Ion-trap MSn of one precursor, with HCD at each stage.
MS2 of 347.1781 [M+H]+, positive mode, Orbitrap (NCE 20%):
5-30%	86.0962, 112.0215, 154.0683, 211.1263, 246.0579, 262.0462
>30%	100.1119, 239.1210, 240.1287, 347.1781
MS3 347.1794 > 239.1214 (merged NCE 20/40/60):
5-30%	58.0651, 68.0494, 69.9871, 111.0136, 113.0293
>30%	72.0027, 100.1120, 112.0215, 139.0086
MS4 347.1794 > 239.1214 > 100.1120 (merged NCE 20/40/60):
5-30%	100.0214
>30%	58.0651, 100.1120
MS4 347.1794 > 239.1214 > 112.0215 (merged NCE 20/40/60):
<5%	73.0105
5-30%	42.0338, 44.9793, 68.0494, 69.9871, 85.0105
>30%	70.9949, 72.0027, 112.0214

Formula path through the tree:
C19H27N2O2S+ -(C7H8O)-> C12H19N2OS+ -(C6H5NOS)-> C6H14N+
C19H27N2O2S+ -(C7H8O)-> C12H19N2OS+ -(C7H13NO)-> C5H6NS+
Give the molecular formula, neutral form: C19H26N2O2S. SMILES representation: CCCN(CCC)C(=O)c1sc(COc2ccc(C)cc2)nc1C.
